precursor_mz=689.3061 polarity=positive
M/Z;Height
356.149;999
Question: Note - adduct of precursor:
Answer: [2M+Na]+
Question: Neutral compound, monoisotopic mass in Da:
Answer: 333.1590
Question: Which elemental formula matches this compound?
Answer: C19H19N5O
Question: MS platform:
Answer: Bruker timsTOF Pro 2
Question: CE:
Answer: 20/40/60 eV combined
Question: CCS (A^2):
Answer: 278.0
